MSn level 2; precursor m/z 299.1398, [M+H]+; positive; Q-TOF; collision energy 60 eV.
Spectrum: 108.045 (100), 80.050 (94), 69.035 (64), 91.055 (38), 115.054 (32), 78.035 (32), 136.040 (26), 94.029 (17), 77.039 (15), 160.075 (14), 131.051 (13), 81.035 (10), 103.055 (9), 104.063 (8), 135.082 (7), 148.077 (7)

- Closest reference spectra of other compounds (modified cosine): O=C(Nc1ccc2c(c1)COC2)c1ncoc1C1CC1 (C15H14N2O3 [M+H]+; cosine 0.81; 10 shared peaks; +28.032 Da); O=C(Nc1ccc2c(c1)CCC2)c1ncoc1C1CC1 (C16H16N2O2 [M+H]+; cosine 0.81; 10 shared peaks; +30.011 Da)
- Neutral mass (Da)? 298.1317
- What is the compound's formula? C17H18N2O3
- Label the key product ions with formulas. 108.045 C6H6NO+, 80.050 C5H6N+, 69.035 C4H5O+
- Canonical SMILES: COc1ccc2c(c1)CN(C(=O)c1ncoc1C1CC1)CC2
